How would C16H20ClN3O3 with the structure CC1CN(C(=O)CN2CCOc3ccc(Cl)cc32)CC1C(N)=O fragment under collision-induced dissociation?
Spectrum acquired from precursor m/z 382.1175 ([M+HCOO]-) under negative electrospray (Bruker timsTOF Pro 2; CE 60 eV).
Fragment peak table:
# intense, over 30%
151.9909 88.0404
# moderate, 5 to 30%
84.0453 116.0129 154.0076 145.0240 127.0883
